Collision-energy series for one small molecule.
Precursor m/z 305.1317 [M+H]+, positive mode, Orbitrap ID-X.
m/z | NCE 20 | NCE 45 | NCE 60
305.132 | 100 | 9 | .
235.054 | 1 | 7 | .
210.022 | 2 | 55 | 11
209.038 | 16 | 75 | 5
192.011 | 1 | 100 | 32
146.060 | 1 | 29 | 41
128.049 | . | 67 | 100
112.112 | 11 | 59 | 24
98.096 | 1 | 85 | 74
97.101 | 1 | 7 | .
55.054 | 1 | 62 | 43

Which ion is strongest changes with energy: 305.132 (C16H21N2O2S+) at the low end, 128.049 (C9H6N+) at the high end.
formula: C16H20N2O2S
smiles: CC1CCCC(C)N1S(=O)(=O)c1cccc2cccnc12
